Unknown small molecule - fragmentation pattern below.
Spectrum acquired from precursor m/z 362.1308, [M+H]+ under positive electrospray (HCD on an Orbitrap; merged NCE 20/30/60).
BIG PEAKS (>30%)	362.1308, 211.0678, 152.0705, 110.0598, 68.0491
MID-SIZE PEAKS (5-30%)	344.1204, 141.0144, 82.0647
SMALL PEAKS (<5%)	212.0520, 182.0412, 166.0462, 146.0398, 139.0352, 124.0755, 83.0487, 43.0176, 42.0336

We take [M+H]+, so the intact neutral weighs 362.1308 - 1.0073 = 361.1235 Da.
The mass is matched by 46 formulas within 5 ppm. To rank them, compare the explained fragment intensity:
C18H17F2N3O3 -0.8 ppm, 100%
C13H23N5O3S2 -2.0 ppm, 100%
C11H14F3N9O2 +3.5 ppm, 100%
C15H18F3N3O4 -3.9 ppm, 100%
The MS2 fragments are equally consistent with C18H17F2N3O3 and with C13H23N5O3S2; C18H17F2N3O3 is the formula (-0.8 ppm, RDBE 11).
Explained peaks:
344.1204 C18H16F2N3O2+, loss of water (H2O)
211.0678 C10H9F2N2O+, loss of C8H9NO2
182.0412 C9H6F2NO+, loss of C9H12N2O2
166.0462 C9H6F2N+, loss of C9H12N2O3
152.0705 C8H10NO2+, loss of C10H8F2N2O
110.0598 C6H8NO+, loss of C12H10F2N2O2
82.0647 C5H8N+, loss of C13H10F2N2O3
68.0491 C4H6N+, loss of C14H12F2N2O3
The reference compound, Cc1noc(C)c1CCC(=O)NCc1cc(-c2ccc(F)cc2F)on1, has the formula C18H17F2N3O3.
